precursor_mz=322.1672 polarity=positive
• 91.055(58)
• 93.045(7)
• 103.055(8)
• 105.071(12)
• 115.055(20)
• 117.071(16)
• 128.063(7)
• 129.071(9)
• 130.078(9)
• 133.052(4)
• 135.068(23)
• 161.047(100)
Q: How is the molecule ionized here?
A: [M+H]+
Q: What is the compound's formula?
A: C18H19N5O
Q: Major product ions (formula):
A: 161.047 C7H5N4O+, 135.068 C6H7N4+, 130.078 C10H10+, 129.071 C10H9+, 117.071 C9H9+, 115.055 C9H7+, 105.071 C8H9+, 91.055 C7H7+
Q: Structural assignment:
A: CC1(C)C(NC(=O)Nc2nc3ccccn3n2)C1c1ccccc1
Q: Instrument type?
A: Bruker timsTOF Pro 2
Q: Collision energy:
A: 60 eV
Q: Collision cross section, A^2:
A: 181.0
